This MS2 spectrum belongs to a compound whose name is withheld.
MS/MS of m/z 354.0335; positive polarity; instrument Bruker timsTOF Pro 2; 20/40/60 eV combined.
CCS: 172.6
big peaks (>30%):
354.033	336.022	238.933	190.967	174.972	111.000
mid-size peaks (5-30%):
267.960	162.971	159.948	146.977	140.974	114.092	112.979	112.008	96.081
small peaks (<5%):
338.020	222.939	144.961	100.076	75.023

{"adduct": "[M+H]+", "formula": "C13H17Cl2NO4S", "smiles": "COc1cc(Cl)c(S(=O)(=O)N2CC(C)C(CO)C2)cc1Cl", "name": "[(3S,4S)-1-(2,5-dichloro-4-methoxybenzenesulfonyl)-4-methylpyrrolidin-3-yl]methanol"}
